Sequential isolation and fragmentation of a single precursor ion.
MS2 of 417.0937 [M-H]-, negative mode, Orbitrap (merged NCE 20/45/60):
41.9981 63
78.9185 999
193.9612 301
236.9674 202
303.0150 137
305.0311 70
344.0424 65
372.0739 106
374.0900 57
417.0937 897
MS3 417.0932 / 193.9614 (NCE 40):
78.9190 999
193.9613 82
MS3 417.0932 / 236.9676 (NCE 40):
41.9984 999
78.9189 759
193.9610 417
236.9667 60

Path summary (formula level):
C19H22BrN4O2-, minus C11H17N3O2 gives C8H5BrN-
C19H22BrN4O2-, minus C10H16N2O gives C9H6BrN2O-
Formula	C19H23BrN4O2
Smiles	NC(=O)C1CCCN1C1CCN(C(=O)c2cc3c(Br)cccc3[nH]2)CC1
